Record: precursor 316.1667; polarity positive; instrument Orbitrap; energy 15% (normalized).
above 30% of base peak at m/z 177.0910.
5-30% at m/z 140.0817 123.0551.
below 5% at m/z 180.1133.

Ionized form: [M+H]+
Candidate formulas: C12H24F3N3OS (+0.7 ppm), C10H27ClN5O2P (+1.1 ppm), C10H21N9OS (+1.4 ppm), C17H21N3O3 (+3.6 ppm); 16 CHNOPSFCl formulas within 5 ppm
Chemical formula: C17H21N3O3
Output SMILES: CCC(NC(=O)c1cnn(C)c1C)c1ccc2c(c1)OCCO2
